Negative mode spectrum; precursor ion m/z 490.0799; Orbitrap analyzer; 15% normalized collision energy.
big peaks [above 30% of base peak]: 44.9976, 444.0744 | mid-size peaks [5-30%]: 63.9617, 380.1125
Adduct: [M+HCOO]-
Neutral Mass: 445.0818
Candidate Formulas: C22H20FNO4S2 (-0.2 ppm), C20H14F3N5O2S (-0.7 ppm), C18H17F2NO10 (-0.8 ppm); 157 CHNOPSFCl formulas within 5 ppm
Formula: C22H20FNO4S2
Fragments: 444.0744 C22H19FNO4S2-; 380.1125 C22H19FNO2S-
Smiles: O=C(c1cccc(Oc2ccc(F)cc2)c1)N1CCC(c2cccs2)S(=O)(=O)CC1
